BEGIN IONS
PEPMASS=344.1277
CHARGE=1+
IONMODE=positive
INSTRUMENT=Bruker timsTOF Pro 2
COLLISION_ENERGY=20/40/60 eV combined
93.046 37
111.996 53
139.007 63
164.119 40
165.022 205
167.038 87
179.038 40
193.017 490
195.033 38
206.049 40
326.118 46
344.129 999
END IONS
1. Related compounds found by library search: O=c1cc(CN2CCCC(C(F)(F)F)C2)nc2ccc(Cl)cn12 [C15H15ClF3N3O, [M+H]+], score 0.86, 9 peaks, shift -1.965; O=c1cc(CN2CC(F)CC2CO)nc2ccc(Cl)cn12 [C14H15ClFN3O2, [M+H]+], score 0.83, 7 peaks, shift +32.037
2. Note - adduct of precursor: [M+H]+
3. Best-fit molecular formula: C17H18ClN5O
4. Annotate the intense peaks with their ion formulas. 193.017 C9H6ClN2O+, 167.038 C8H8ClN2+, 165.022 C8H6ClN2+
5. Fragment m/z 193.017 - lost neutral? C8H13N3
6. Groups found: tertiary amine; pyridine; piperidine; pyrazole; pyrimidine; aryl chloride
7. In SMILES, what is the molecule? O=c1cc(CN2CCC(c3cn[nH]c3)CC2)nc2ccc(Cl)cn12
8. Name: 7-chloro-2-{[4-(1H-pyrazol-4-yl)piperidin-1-yl]methyl}-4H-pyrido[1,2-a]pyrimidin-4-one
